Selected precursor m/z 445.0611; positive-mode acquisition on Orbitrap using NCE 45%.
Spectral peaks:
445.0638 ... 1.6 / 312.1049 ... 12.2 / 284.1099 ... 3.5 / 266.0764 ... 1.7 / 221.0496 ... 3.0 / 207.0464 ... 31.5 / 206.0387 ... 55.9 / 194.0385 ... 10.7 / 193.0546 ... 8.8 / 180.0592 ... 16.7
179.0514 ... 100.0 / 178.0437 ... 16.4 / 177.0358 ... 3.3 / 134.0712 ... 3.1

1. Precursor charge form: [M+H]+
2. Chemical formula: C17H15F3N4O3S2
3. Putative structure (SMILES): Cc1nnc2sc(C(=O)NCc3ccc(S(=O)(=O)C(F)(F)F)cc3)c(N)c2c1C
